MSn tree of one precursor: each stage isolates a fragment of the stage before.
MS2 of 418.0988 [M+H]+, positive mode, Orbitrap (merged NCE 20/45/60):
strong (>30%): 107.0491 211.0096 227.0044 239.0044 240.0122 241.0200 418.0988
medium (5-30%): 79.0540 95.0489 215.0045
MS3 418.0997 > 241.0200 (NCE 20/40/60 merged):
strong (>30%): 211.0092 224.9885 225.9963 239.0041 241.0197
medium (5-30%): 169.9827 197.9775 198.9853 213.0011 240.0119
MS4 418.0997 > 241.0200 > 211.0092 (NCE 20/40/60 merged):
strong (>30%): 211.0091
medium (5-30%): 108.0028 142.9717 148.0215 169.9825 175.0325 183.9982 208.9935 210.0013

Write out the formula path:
C20H21ClN3O3S+ -(C10H11NO2)-> C10H10ClN2OS+ -(CH2O)-> C9H8ClN2S+
FORMULA: C20H20ClN3O3S
SMILES: COc1ccc(Cl)c2sc(N3CCN(C(=O)COc4ccccc4)CC3)nc12
